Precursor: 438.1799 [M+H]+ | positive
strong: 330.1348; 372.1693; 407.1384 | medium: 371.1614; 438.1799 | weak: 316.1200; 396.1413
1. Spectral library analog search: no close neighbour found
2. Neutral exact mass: 437.1731
3. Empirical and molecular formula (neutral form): C22H24ClN7O
4. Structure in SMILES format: CNC(=O)c1ccccc1Nc1nc(Nc2ccc(N3CCNCC3)cc2)ncc1Cl
5. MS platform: Orbitrap ID-X
6. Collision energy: NCE 30
